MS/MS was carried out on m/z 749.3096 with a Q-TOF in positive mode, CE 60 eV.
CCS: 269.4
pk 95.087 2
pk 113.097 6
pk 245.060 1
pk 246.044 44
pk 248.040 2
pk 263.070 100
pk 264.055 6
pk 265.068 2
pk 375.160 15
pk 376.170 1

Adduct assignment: [2M+H]+
Which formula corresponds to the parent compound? C19H23ClN4O2
Annotated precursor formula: C38H47Cl2N8O4+
Write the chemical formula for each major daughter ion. 246.044 C12H9ClN3O+, 113.097 C7H13O+
Suggested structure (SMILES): CCCC1(NC(=O)c2nc(C3CC3)n(-c3ccccc3Cl)n2)CCOC1
